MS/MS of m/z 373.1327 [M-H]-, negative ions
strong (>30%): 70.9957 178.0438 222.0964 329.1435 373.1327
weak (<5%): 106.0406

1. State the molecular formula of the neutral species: C18H22N4O3S
2. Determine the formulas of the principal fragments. 329.1435 C17H21N4OS-, 178.0438 C8H8N3S-
3. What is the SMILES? Cc1nc(-c2cnn(C)c2)sc1C(=O)N1C(C(=O)O)CC2CCCCC21
4. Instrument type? Bruker timsTOF Pro 2
5. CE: stepped 20/40/60 eV
6. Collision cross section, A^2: 199.4
